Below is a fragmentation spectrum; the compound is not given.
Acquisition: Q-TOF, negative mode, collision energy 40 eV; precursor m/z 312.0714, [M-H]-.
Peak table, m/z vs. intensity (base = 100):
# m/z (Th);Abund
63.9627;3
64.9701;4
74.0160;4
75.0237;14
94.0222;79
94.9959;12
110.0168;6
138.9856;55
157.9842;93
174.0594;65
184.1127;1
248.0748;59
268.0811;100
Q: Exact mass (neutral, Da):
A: 313.0784
Q: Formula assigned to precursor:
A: C14H15FNO4S-
Q: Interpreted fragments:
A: 268.0811 C13H15FNO2S-, 157.9842 C6H3FO2S-, 94.0222 C6H3F-
Q: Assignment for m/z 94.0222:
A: C6H3F-
Q: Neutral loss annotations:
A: CO2 (carbon dioxide) to 268.0811
Q: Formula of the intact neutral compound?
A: C14H16FNO4S
Q: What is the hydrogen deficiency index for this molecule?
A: 7
Q: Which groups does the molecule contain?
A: carboxylic acid, sulfonamide, benzene ring, pyrrolidine, aryl fluoride
Q: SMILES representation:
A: O=C(O)c1ccc(S(=O)(=O)N2CC3CCCC3C2)c(F)c1
